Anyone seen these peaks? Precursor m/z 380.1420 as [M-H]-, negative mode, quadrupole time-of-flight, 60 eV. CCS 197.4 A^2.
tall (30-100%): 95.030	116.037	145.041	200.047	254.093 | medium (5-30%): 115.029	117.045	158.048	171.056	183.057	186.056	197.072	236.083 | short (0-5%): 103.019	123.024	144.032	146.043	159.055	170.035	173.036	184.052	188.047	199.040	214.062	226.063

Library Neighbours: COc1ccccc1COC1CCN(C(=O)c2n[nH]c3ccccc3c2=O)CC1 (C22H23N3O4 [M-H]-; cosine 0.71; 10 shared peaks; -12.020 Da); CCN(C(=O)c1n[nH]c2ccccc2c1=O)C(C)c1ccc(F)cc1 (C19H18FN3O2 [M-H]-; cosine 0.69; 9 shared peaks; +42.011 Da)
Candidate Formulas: C21H20FN3O3 (+1.1 ppm), C13H19N9O5 (-4.3 ppm), C10H26ClF2N7O2S (-8.5 ppm); 99 CHNOPSFCl formulas within 10 ppm
Formula: C21H20FN3O3
Fragments: 254.093 C14H12N3O2-; 200.047 C10H6N3O2-; 145.041 C8H5N2O-; 117.045 C7H5N2-; 95.030 C6H4F-
Groups: amide; benzene ring; piperidine; aryl fluoride
Smiles: c1ccc2[nH]nc(C(=O)N3CCC(OCc4ccc(F)cc4)CC3)c(=O)c2c1
